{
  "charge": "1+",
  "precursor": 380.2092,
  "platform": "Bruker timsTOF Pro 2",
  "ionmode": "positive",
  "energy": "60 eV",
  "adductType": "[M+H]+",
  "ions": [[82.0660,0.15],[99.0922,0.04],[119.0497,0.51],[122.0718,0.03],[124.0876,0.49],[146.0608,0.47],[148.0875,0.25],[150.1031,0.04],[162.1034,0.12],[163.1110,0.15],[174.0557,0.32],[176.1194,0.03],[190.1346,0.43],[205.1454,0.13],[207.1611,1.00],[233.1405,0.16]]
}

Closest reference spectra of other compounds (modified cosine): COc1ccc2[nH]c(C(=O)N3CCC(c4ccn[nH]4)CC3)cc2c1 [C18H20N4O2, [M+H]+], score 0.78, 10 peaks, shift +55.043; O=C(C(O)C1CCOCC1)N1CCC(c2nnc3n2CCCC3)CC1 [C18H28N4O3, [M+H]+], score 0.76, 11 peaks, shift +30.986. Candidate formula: C21H25N5O2. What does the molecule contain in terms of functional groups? amide; methoxy; benzene ring; indole; piperidine. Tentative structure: N1(C(=O)c2cc3cc(OC)ccc3[nH]2)CCC(c2nnc3n2CCCC3)CC1.
